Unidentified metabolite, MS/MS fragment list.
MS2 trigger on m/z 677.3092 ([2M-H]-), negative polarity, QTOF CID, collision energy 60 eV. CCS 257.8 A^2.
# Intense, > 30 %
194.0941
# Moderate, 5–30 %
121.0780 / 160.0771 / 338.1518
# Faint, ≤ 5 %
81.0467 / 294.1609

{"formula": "C19H21N3O3", "groups": "carboxylic acid; amide; benzene ring; pyrrolidine; imidazole", "smiles": "c1ncn(C)c1C1CN(C(=O)C2CCc3ccccc32)CC1C(=O)O"}
